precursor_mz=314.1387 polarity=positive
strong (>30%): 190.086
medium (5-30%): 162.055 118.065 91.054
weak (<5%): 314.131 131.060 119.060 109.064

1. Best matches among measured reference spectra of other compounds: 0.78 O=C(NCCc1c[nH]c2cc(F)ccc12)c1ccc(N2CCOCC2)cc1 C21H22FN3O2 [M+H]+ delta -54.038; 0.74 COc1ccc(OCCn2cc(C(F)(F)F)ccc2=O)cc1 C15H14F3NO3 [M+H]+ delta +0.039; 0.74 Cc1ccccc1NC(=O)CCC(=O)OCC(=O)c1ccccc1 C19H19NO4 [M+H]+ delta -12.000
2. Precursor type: [M+H]+
3. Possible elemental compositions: C18H19NO4 (0.0 ppm), C10H21ClFN5O3 (-0.9 ppm), C10H23N3O6S (+2.1 ppm), C11H19N7O2S (-2.1 ppm), C12H20N5O3P (+3.3 ppm); 20 CHNOPSFCl formulas within 5 ppm
4. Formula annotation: C18H19NO4
5. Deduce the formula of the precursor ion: C18H20NO4+
6. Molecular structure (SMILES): c1(OC)ccccc1OCCCn1c(=O)oc2ccc(C)cc21
7. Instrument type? Orbitrap ID-X
8. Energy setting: NCE 15/20/60 merged
